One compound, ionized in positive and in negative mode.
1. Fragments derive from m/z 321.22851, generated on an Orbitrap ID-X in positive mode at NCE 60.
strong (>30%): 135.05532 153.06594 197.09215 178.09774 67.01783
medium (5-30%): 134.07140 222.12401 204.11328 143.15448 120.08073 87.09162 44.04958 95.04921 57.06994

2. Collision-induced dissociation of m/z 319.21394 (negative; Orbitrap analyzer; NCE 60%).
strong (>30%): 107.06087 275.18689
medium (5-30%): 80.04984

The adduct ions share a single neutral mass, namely 320.2212 from 321.22851 as [M+H]+; 320.2212 from 319.21394 as [M-H]-.
Question: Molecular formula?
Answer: C17H28N4O2
Question: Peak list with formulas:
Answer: from the [M+H]+ precursor, 178.09774 C9H12N3O+, 153.06594 C7H9N2O2+, 135.05532 C7H7N2O+, 134.07140 C7H8N3+, 67.01783 C4H3O+
Question: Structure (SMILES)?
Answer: N1(CC(C)C)CCN(C(=O)c2n[nH]c3c2CC(C)OC3C)CC1
